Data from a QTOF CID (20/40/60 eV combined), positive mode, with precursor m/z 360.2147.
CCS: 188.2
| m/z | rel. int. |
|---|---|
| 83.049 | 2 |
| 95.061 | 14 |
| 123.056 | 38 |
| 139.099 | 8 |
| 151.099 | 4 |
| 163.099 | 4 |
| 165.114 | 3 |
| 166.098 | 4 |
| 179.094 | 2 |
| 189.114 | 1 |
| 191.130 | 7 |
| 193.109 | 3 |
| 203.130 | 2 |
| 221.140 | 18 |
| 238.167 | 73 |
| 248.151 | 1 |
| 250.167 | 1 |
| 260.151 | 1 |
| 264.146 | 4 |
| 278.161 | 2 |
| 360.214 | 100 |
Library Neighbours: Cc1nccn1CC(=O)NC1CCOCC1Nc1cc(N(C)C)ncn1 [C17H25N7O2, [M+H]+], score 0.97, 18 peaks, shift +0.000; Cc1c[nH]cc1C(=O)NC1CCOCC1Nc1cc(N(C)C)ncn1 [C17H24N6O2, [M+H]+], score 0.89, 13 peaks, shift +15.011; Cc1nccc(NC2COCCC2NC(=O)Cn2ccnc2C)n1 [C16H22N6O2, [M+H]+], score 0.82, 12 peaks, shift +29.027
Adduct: [M+H]+
Formula: C17H25N7O2
Precursor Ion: C17H26N7O2+
Fragments: 238.167 C11H20N5O+, 221.140 C11H17N4O+, 139.099 C6H11N4+, 123.056 C6H7N2O+, 95.061 C5H7N2+
Smiles: Cc1cncn1CC(=O)NC1CCOCC1Nc1cc(N(C)C)ncn1
Name: N-[(3S,4S)-3-{[6-(dimethylamino)pyrimidin-4-yl]amino}oxan-4-yl]-2-(5-methyl-1H-imidazol-1-yl)acetamide
